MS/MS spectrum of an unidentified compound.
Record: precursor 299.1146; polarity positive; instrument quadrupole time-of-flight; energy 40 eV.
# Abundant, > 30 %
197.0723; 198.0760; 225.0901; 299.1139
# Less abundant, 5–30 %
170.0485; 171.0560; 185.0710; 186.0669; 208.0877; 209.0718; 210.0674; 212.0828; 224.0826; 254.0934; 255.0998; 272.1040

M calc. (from [M+H]+): 299.1146 - 1.0073 = 298.1073 Da
10 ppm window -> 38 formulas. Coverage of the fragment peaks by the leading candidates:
C7H16ClFN8O2 +1.5 ppm, 94%
C15H14N4O3 +2.5 ppm, 100%
C10H15ClN8O +5.3 ppm, 88%
C9H15N8O2P +5.9 ppm, 100%
Tie-break: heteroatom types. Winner C15H14N4O3 (+2.5 ppm, RDBE 11); runner-up C9H15N8O2P needs more element kinds.
Identify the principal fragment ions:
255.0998 C14H13N3O2+, loss of CH2NO
254.0934 C14H12N3O2+, loss of formamide (or NH3 + CO) (CH3NO)
224.0826 C13H10N3O+, loss of C2H5NO2
212.0828 C12H10N3O+, loss of a serine residue (C3H5NO2)
210.0674 C12H8N3O+, loss of C3H7NO2
209.0718 C13H9N2O+, loss of C2H6N2O2
197.0723 C12H9N2O+, loss of C3H6N2O2
186.0669 C10H8N3O+, loss of C5H7NO2
170.0485 C10H6N2O+, loss of C5H9N2O2
Suggested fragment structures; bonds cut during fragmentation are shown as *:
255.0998 *C1COCCN1c1ncnc2c1oc1ccccc12
254.0934 *C1COCCN1c1ncnc2c1oc1ccccc12
212.0828 *CCN(*)c1ncnc2c1oc1ccccc12
210.0674 *CCN(*)c1ncnc2c1oc1ccccc12
The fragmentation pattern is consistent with NC(=O)C1COCCN1c1ncnc2c1oc1ccccc12, formula C15H14N4O3.
